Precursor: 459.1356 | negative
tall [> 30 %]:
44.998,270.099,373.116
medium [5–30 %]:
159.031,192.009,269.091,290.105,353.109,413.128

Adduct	[M+HCOO]-
Formula	C17H20F6N2O3
Smiles	O=C(NCC1CCCCN1)c1cc(OCC(F)(F)F)ccc1OCC(F)(F)F
Name	flecainide
Instrument	Orbitrap ID-X
Collision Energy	merged NCE 15/20/60
